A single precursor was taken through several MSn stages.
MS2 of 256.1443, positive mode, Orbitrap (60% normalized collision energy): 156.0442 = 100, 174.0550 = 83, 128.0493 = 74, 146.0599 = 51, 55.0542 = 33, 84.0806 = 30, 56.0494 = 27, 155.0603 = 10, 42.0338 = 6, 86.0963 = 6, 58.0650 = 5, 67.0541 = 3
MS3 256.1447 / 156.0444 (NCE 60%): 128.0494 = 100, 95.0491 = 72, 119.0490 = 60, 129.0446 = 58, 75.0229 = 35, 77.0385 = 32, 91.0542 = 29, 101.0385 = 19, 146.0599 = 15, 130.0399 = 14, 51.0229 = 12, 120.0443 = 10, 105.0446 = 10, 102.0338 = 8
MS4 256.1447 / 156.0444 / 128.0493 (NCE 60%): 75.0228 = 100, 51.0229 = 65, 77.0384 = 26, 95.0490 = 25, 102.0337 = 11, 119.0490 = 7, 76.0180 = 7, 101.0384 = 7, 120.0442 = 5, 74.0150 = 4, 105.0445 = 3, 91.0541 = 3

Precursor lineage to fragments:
C15H18N3O+, minus C5H12N2 gives C10H6NO+, minus CO gives C9H6N+
What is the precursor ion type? [M+H]+
Molecular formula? C15H17N3O
What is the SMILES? O=C(NC1CCNCC1)c1cccc2cccnc12
